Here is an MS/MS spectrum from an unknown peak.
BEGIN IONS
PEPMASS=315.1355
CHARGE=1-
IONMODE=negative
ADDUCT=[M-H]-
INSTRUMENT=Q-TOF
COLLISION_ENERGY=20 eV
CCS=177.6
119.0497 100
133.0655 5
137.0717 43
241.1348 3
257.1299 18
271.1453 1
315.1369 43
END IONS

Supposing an [M-H]- ion, M works out to 315.1355 + 1.0073 = 316.1428 Da.
Of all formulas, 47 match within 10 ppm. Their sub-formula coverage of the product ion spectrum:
C10H20N8O2S -0.7 ppm, 100%
C17H20N2O4 +1.5 ppm, 100%
C14H21FN2O5 -2.1 ppm, 100%
On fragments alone C17H20N2O4 and C10H20N8O2S are a draw. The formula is C17H20N2O4 (+1.5 ppm, RDBE 9).
Going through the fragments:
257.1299 C15H17N2O2-, loss of C2H2O2
137.0717 C7H9N2O-, loss of C10H10O3
133.0655 C9H9O-, loss of C8H10N2O3
119.0497 C8H7O-, loss of C9H12N2O3
The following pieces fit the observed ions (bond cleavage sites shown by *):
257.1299 *Oc1ccc(C(C)NC(=O)c2ccc(C)n2C)cc1
137.0717 *NC(=O)c1ccc(C)n1C
133.0655 *COc1ccc(C(*)C)cc1
119.0497 *Oc1ccc(C(*)C)cc1
Annotation: Cc1ccc(C(=O)NC(C)c2ccc(OCC(=O)O)cc2)n1C, C17H20N2O4
